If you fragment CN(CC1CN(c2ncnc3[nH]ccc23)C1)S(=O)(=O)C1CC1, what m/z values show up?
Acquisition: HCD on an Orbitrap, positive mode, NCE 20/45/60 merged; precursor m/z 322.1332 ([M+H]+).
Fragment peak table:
146.071 2 C8H8N3+
147.066 18 C7H7N4+
158.071 5 C9H8N3+
159.066 36 C8H7N4+
173.082 54 C9H9N4+
174.090 17 C9H10N4+
322.133 100 C14H20N5O2S+
